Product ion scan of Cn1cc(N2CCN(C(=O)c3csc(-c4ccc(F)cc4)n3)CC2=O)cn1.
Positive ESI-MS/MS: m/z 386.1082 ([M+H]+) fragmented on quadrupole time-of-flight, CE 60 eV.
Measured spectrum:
84.975	7
95.029	4	C6H4F+
95.060	3	C5H7N2+
107.030	6
108.056	3	C5H6N3+
120.056	3	C6H6N3+
122.040	9
134.041	85
139.001	4
146.040	9
151.002	16
158.006	2	C9H4NS+
164.028	3	C7H6N3S+
178.013	100	C9H5FNS+
180.009	6
205.023	34	C10H6FN2S+
206.007	71	C10H5FNOS+
208.006	4
249.049	2	C12H10FN2OS+
285.060	3
Collision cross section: 188.8
